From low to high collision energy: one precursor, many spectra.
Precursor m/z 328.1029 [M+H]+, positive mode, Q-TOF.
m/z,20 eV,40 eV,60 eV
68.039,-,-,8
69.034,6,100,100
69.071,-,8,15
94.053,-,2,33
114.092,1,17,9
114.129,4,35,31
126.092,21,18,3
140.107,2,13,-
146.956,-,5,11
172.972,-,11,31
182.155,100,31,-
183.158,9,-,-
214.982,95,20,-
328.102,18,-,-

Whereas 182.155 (C11H20NO+) is the most intense fragment under gentle conditions, 69.034 (C4H5O+) prevails under harsh ones.
Formula	C14H22BrN3O
Smiles	CCN(CCC1CC1)C(=O)CC(C)n1cc(Br)cn1
